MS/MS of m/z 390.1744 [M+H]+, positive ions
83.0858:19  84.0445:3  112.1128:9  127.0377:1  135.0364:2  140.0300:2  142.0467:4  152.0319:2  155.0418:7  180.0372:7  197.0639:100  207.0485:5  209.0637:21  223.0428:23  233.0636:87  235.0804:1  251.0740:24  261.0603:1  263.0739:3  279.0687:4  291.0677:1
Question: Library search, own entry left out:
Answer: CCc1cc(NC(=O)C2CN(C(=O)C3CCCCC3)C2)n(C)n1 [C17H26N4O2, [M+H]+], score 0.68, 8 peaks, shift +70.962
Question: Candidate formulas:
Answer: C19H21F2N5O2 (+2.0 ppm), C14H28FNO10 (-6.7 ppm), C11H29ClN7O4P (-9.2 ppm); 87 CHNOPSFCl formulas within 10 ppm
Question: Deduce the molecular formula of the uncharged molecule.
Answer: C19H21F2N5O2
Question: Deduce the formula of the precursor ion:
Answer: C19H22F2N5O2+
Question: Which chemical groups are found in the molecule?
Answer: amide, lactam, benzene ring, aryl fluoride
Question: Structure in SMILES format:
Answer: O=C(Nc1nc(-c2c(F)cccc2F)n[nH]1)C1CC(=O)N(C2CCCCC2)C1
Question: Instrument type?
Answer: Bruker timsTOF Pro 2
Question: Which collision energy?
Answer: 60 eV
Question: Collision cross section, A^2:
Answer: 195.3
